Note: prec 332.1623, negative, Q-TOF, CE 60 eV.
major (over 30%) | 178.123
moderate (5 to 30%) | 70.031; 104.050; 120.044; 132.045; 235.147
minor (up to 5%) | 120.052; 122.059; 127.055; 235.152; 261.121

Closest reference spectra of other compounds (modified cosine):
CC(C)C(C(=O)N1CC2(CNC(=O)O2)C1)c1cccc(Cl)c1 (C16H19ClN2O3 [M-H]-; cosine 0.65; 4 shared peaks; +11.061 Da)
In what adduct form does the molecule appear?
[M-H]-
What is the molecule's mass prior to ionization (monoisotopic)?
333.1689
Give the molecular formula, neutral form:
C17H23N3O4
What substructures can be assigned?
amide; imide; urea; benzene ring
Resolved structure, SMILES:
CC(C)(C)OCc1cccc(NC(=O)CN2CCC(=O)NC2=O)c1
